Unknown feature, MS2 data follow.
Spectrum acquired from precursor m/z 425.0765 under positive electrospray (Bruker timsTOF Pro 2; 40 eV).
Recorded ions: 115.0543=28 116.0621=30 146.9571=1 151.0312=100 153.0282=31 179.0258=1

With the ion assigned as [M+H]+, the free molecule has mass 425.0765 - 1.0073 = 424.0692.
Accurate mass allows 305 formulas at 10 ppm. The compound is C19H21ClN2O3S2 (+2.4 ppm, 10 rings plus double bonds).
Main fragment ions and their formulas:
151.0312 C9H8Cl+, loss of C10H14N2O3S2
116.0621 C9H8+, loss of C10H14ClN2O3S2
115.0543 C9H7+, loss of C10H15ClN2O3S2
The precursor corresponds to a C19H21ClN2O3S2 species with structure O=C(N1CCC(NS(=O)(=O)c2cccs2)CC1)C1(c2ccc(Cl)cc2)CC1.
